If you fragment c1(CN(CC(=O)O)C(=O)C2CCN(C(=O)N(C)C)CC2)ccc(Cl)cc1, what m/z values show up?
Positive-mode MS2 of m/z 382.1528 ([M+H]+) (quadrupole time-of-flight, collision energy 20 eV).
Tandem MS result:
```
112.076 [22] = C6H10NO+,
125.016 [82] = C7H6Cl+,
154.042 [8] = C8H9ClN+,
155.119 [4] = C8H15N2O+,
156.067 [3] = C7H10NO3+,
183.114 [29] = C9H15N2O2+,
236.084 [5] = C13H15ClNO+,
265.112 [4] = C14H18ClN2O+,
293.106 [14] = C15H18ClN2O2+,
337.095 [100] = C16H18ClN2O4+,
364.143 [3] = C18H23ClN3O3+,
382.153 [63] = C18H25ClN3O4+
```
CCS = 187.6
